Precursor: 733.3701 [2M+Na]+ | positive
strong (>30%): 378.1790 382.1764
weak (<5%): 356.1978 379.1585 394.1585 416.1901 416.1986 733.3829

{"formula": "C20H25N3O3", "instrument": "Bruker timsTOF Pro 2", "collision_energy": "20 eV", "ccs": "279.1"}
